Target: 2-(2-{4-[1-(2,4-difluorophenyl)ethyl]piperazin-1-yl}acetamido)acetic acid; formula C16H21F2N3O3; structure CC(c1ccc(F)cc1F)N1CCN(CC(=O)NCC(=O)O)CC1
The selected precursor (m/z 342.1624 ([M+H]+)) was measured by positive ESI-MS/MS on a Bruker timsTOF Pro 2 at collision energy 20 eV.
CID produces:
strong (>30%): 141.052 [C8H7F2+] 202.119 [C8H16N3O3+] 342.162 [C16H22F2N3O3+]
medium (5-30%): 99.092 [C5H11N2+] 200.104 [C8H14N3O3+]
weak (<5%): 322.156 [C16H21FN3O3+]
Ion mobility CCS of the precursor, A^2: 175.1
